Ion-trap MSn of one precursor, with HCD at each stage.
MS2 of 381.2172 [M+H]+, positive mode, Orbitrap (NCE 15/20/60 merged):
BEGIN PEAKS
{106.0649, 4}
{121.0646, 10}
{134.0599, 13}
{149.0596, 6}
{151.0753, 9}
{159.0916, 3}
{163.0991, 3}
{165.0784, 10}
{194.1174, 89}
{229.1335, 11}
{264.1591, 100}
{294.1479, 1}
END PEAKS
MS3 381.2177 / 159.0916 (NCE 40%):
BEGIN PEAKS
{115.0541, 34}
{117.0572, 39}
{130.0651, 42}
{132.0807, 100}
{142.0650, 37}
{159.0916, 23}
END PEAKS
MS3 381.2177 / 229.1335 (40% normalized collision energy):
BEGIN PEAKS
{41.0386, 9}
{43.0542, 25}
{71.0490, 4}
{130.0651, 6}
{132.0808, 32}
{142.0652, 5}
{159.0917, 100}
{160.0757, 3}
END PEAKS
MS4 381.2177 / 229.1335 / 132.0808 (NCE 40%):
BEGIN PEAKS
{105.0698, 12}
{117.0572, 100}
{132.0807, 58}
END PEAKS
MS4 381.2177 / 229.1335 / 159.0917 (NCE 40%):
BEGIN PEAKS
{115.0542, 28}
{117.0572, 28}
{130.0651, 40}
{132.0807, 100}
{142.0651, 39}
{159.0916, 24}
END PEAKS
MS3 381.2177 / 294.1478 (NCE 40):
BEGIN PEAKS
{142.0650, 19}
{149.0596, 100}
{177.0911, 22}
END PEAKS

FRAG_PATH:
C23H29N2O3+, minus C13H18O3 gives C10H11N2+
C23H29N2O3+, minus C9H12O2 gives C14H17N2O+, minus C5H7NO gives C9H10N+
C23H29N2O3+, minus C9H12O2 gives C14H17N2O+, minus C4H6O gives C10H11N2+
C23H29N2O3+, minus C4H9NO gives C19H20NO2+
1. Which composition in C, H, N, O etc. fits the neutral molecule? C23H28N2O3
2. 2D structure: CCOc1ccc(C(CNC(=O)C(C)C)c2c[nH]c3ccccc23)cc1OC
